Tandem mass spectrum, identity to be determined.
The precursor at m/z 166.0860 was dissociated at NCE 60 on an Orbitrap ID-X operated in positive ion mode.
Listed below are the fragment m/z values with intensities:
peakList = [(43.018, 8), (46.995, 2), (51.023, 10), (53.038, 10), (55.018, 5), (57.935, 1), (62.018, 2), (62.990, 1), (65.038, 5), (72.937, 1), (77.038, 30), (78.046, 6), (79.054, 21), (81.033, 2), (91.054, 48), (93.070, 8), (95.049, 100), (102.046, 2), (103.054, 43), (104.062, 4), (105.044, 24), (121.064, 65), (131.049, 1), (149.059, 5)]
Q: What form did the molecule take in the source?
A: [M+H]+
Q: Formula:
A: C9H11NO2
Q: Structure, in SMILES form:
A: Cc1ccc(C(=O)O)cc1CN
